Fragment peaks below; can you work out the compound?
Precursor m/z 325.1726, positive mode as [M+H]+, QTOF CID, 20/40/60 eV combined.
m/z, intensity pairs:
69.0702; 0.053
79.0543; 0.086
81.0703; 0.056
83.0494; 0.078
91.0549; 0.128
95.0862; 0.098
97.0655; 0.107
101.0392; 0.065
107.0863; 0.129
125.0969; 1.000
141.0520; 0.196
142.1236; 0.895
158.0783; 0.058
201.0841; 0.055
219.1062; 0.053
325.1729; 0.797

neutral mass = 324.1649
precursor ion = C17H23F2N2O2+
formula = C17H22F2N2O2
smiles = CC1(C)C(NC(=O)NCCc2cccc(F)c2F)C2CCOC21
name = 1-[2-(2,3-difluorophenyl)ethyl]-3-{7,7-dimethyl-2-oxabicyclo[3.2.0]heptan-6-yl}urea
